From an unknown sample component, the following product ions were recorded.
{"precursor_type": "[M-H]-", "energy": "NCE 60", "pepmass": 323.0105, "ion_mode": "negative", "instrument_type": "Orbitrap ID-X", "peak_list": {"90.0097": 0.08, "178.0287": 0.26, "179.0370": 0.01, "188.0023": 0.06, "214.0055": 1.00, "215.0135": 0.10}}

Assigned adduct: [M-H]-. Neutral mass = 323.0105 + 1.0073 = 324.0178 Da.
Candidates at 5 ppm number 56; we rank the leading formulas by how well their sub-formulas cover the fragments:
C12H10ClN4O3P -0.4 ppm, 100%
C13H10Cl2N4O2 -0.9 ppm, 100%
C11H6ClFN6O3 +1.2 ppm, 100%
C10H6FN6O4P +1.7 ppm, 100%
C9H2F2N8O4 +3.3 ppm, 99%
Tied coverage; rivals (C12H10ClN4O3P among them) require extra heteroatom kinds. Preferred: C13H10Cl2N4O2, -0.9 ppm, RDBE 10.
Diagnostic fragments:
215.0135 C10H4ClN4-, loss of C3H5ClO2
188.0023 C9H3ClN3-, loss of C4H6ClNO2
90.0097 C4N3-, loss of C9H9Cl2NO2
This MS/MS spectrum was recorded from CCOC(=O)c1nn(-c2ccc(Cl)cc2Cl)c(N)c1C#N, which has the formula C13H10Cl2N4O2.
